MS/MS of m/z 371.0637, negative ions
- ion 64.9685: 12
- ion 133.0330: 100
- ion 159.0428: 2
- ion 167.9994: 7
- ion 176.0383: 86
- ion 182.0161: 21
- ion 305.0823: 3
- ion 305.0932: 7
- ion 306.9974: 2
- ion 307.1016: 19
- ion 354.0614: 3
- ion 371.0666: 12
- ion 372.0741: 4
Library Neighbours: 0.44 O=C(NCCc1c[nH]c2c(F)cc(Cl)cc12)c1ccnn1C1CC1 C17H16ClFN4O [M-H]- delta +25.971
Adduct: [M-H]-
Formula: C16H18ClFN2O3S
Fragments: 307.1016 C16H17ClFN2O-; 182.0161 C9H6ClFN-; 176.0383 C6H10NO3S-; 133.0330 C5H9O2S-; 64.9685 HO2S-
Rdbe: 8
Smiles: O=C(NCCc1c[nH]c2cc(F)c(Cl)cc12)C1CCCS(=O)(=O)C1
Name: N-[2-(5-chloro-6-fluoro-1H-indol-3-yl)ethyl]-1,1-dioxo-1lambda6-thiane-3-carboxamide
Instrument: Bruker timsTOF Pro 2
Collision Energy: 40 eV
Ccs: 201.7
